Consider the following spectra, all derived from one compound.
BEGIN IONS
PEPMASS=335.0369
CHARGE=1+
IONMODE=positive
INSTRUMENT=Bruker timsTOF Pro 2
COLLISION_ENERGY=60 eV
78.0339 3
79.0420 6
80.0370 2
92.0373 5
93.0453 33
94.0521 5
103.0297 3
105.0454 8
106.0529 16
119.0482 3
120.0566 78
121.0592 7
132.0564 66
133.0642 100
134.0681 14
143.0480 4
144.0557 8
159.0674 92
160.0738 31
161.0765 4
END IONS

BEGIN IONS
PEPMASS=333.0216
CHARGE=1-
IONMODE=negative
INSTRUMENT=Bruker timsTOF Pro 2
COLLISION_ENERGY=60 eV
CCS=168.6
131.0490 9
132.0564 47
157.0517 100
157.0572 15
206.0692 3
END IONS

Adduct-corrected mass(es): 334.0296 from 335.0369 as [M+H]+, 334.0289 from 333.0216 as [M-H]-.
formula: C14H11ClN4O2S
fragments: from the [M+H]+ precursor, 159.0674 C8H7N4+; 144.0557 C8H6N3+; 93.0453 C5H5N2+; 92.0373 C5H4N2+; 79.0420 C5H5N+
name: 2-chloro-N-[2-(1H-pyrazol-1-yl)pyridin-3-yl]benzene-1-sulfonamide
smiles: O=S(=O)(Nc1cccnc1-n1cccn1)c1ccccc1Cl
